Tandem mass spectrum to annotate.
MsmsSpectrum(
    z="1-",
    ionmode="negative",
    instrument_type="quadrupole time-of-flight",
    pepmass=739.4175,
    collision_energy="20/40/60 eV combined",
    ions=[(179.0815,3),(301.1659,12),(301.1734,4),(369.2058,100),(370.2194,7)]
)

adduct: [2M-H]-
formula: C19H26N6O2
smiles: CC(C)c1cc(C(=O)N2CCC(N(C)Cc3nccc(N)n3)C2)cc(O)n1
